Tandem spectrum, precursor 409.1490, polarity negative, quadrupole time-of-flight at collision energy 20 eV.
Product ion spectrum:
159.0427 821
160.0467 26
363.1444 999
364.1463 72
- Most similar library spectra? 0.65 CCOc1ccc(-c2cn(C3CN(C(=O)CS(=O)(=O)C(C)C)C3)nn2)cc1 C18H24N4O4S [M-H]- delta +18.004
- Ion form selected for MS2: [M+HCOO]-
- Neutral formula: C18H19F3N4O
- Which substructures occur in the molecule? amide, benzene ring, piperidine, pyrimidine, trifluoromethyl
- Propose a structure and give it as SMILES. O=C(Cc1ccc(C(F)(F)F)cc1)NC1CCN(c2ncccn2)CC1
